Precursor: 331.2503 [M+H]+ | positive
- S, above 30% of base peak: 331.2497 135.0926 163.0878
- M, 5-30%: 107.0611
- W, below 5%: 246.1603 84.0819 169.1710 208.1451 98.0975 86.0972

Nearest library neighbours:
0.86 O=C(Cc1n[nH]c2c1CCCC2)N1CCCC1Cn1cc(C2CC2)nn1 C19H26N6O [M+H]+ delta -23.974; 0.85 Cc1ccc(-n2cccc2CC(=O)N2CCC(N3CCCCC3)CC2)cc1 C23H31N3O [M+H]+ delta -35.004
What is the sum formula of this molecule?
C19H30N4O
Major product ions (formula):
163.0878 C9H11N2O+, 135.0926 C8H11N2+, 107.0611 C6H7N2+
Indicative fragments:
84.0819 = tetrahydropyridinium (piperidine type)
SMILES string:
N1(C(=O)Cc2cnn3c2CCCC3)CCC(N2CCCCC2)CC1
Instrument:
Bruker timsTOF Pro 2
Which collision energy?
20/40/60 eV combined
CCS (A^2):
173.9
